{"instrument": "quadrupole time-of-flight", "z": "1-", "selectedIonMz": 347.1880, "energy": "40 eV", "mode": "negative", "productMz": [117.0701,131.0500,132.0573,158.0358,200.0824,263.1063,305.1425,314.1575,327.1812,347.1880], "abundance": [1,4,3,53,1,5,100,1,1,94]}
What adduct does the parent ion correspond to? [M-H]-. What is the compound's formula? C21H24N4O. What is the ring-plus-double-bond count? 12. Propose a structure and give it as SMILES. c12cc(C(=O)Nc3nc4ccccc4n3CCC)ccc1CCNCC2.
